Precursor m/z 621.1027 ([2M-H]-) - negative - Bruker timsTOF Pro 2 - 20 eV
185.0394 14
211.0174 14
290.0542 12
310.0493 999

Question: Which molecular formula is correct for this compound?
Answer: C10H12F3N3O3S
Question: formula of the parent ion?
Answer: C20H23F6N6O6S2-
